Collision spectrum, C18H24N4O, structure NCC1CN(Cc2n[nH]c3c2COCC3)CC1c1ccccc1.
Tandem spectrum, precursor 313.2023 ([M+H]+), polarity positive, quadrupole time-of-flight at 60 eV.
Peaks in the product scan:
m/z 91.055 | 24 [C7H7+]; 107.061 | 100 [C6H7N2+]; 110.060 | 16; 128.062 | 6 [C10H8+]; 129.071 | 9 [C10H9+]; 131.086 | 14 [C10H11+]; 137.071 | 37 [C7H9N2O+].
